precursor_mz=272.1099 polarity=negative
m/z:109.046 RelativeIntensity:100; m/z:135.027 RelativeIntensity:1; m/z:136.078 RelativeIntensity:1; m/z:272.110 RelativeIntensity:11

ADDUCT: [M-H]-
NEUTRAL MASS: 273.1165
FORMULA: C16H16FNO2
FRAGMENTS: 109.046 C7H6F-
GROUPS: amide; methoxy; benzene ring; aryl fluoride
SMILES: COCc1cccc(NC(=O)Cc2cccc(F)c2)c1
INSTRUMENT: Bruker timsTOF Pro 2
COLLISION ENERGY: 20 eV
